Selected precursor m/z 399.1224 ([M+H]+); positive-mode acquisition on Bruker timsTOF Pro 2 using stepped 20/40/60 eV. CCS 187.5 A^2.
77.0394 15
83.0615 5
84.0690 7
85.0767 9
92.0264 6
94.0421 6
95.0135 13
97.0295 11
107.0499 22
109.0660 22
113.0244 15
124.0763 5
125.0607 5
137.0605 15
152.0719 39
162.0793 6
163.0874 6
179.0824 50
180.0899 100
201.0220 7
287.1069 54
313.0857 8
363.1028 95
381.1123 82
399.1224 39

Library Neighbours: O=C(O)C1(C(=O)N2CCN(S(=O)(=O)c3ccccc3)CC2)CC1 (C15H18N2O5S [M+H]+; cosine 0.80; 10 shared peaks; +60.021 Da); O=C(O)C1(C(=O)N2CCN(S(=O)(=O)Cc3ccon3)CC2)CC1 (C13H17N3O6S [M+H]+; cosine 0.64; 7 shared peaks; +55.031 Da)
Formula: C17H22N2O7S
Precursor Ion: C17H23N2O7S+
Fragments: 381.1123 C17H21N2O6S+; 363.1028 C17H19N2O5S+; 287.1069 C12H19N2O4S+; 180.0899 C9H12N2O2+; 179.0824 C9H11N2O2+; 152.0719 C8H10NO2+; 109.0660 C7H9O+; 107.0499 C7H7O+
Neutral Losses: H2O (water) to 381.1123; H4O2 (two waters) to 363.1028
Groups: carboxylic acid; amide; methoxy; sulfonamide; benzene ring; piperazine
Smiles: C(=O)(O)C1(C(=O)N2CCN(S(=O)(=O)c3cc(OC)ccc3OC)CC2)CC1
